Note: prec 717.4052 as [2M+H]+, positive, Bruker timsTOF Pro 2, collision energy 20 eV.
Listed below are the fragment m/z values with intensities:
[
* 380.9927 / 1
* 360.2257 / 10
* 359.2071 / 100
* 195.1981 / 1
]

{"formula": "C19H26N4O3", "smiles": "COc1cc(C(=O)N2CC(CO)C(c3cnn(C(C)C)c3)C2)cc(C)n1"}
